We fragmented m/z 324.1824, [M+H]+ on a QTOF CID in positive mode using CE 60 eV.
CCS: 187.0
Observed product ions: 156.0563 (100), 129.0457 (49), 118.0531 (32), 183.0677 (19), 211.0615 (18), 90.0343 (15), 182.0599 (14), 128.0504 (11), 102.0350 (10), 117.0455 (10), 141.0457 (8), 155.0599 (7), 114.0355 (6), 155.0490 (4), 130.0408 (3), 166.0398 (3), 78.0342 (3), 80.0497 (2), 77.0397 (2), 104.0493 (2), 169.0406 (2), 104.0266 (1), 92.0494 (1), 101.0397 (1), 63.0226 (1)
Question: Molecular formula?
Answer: C18H21N5O
Question: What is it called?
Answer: 5-amino-1-{4-[2-(propan-2-yl)pyrrolidine-1-carbonyl]phenyl}-1H-pyrazole-4-carbonitrile
Question: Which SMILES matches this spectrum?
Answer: CC(C)C1CCCN1C(=O)c1ccc(-n2ncc(C#N)c2N)cc1
